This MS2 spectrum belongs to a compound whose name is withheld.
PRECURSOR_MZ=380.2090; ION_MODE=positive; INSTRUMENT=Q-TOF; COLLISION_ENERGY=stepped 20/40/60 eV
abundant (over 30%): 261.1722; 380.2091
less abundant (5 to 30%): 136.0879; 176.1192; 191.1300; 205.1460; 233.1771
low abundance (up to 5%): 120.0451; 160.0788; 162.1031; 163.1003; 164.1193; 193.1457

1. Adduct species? [M+H]+
2. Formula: C21H25N5O2
3. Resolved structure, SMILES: CC(C)(Oc1ccc(C#N)cc1)C(=O)N1CCCC(c2n[nH]c(C3CC3)n2)C1
